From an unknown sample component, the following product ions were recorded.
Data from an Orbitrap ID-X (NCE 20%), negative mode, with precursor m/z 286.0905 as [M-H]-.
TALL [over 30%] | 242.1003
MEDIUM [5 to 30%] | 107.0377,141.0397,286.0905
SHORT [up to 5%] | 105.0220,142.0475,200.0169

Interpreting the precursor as [M-H]- gives M = 286.0905 + 1.0073, i.e. 287.0978 Da.
Against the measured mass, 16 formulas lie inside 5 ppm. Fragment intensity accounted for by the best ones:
C16H17NO2S -0.8 ppm, 93%
C7H19FN5O2PS -1.2 ppm, 99%
C13H15F2NO4 +3.0 ppm, 100%
C9H20ClFN3O2P +4.2 ppm, 94%
The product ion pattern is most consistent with C13H15F2NO4 (mass error +3.0 ppm, RDBE 6).
Explaining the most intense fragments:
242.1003 C12H14F2NO2-, loss of carbon dioxide (CO2)
141.0397 C7H5F2N-, loss of C6H9O4
107.0377 C6H5NO-, loss of C7H9F2O3
Identified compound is 2-(4-((tert-Butoxycarbonyl)amino)phenyl)-2,2-difluoroacetic acid; C13H15F2NO4; CC(C)(C)OC(=O)Nc1ccc(C(F)(F)C(=O)O)cc1
